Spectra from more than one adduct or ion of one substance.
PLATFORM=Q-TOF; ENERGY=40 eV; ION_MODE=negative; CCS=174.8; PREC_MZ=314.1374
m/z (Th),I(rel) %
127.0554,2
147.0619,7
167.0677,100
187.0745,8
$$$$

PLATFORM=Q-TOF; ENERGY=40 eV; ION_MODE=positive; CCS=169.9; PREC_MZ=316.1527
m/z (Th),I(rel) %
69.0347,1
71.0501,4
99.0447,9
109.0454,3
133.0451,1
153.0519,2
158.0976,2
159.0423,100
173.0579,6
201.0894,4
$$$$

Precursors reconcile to 315.1447 from 314.1374 as [M-H]-, 315.1454 from 316.1527 as [M+H]+.
Neutral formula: C16H20F3NO2. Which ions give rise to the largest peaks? from the [M-H]- precursor, 187.0745 C10H10F3-, 167.0677 C10H9F2-, 147.0619 C10H8F-. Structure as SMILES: CC(C)(CNC(=O)C1CCOC1)c1ccc(C(F)(F)F)cc1.
